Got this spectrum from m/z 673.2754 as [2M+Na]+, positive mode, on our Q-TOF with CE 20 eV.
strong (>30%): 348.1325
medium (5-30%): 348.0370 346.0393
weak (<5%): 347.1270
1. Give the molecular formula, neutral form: C18H19N3O3
2. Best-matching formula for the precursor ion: C36H38N6NaO6+
